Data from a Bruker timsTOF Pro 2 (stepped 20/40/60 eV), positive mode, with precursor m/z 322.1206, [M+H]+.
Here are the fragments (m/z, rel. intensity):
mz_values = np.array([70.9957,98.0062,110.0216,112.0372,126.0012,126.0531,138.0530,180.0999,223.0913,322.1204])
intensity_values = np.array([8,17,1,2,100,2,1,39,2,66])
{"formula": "C13H18F3N3OS", "smiles": "C(NC(=O)c1scnc1C)C1CCN(CC(F)(F)F)CC1"}
